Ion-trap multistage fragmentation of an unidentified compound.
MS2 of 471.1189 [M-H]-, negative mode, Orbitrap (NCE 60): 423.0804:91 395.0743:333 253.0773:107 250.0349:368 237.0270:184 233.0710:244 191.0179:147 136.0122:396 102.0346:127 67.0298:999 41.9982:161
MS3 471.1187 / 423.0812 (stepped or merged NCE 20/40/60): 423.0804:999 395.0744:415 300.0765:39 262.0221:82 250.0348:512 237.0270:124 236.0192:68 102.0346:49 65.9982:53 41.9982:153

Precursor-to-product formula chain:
C22H15F4N6O2-, minus C2H5F gives C20H10F3N6O2-
What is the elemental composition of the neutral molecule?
C22H16F4N6O2
Molecular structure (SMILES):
O=C(c1cc(Cc2n[nH]c(=O)c3ccccc23)ccc1F)N1CCn2nc(C(F)(F)F)nc2C1
Name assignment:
Fluzoparib
